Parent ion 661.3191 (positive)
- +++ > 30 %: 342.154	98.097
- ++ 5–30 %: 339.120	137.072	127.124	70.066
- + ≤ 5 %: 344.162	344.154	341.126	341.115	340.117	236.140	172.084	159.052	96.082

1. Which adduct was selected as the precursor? [2M+Na]+
2. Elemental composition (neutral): C15H21N5O3
3. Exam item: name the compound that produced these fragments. 5-[(2R,4R)-4-methoxy-1-[5-(propan-2-yl)-1H-pyrazole-3-carbonyl]pyrrolidin-2-yl]-3-methyl-1,2,4-oxadiazole
4. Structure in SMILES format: COC1CC(c2nc(C)no2)N(C(=O)c2cc(C(C)C)[nH]n2)C1
5. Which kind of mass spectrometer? Bruker timsTOF Pro 2
6. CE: 60 eV
7. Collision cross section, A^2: 252.9
